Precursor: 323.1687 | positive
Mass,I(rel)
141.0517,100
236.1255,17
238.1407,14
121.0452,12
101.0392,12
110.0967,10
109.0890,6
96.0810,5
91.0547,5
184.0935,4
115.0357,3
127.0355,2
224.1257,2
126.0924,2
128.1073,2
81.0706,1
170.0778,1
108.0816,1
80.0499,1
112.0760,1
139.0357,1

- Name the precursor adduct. [M+H]+
- Formulas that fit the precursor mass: C11H18N10O2 (0.0 ppm), C16H20F2N4O (+2.8 ppm), C15H25ClF2N2O (-2.9 ppm), C10H22N6O6 (+4.2 ppm), C19H19FN4 (+6.4 ppm); 29 CHNOPSFCl formulas within 10 ppm
- Elemental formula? C16H20F2N4O
- Ion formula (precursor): C16H21F2N4O+
- Any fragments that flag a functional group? 91.0547 = benzyl/tropylium
- Which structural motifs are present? alcohol, tertiary amine, benzene ring, piperidine, aryl fluoride
- Putative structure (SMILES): OC1(Cn2ccnn2)CCCN(CCc2ccc(F)c(F)c2)C1
- Instrument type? Bruker timsTOF Pro 2
- CE: 40 eV
- Collision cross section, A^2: 168.0
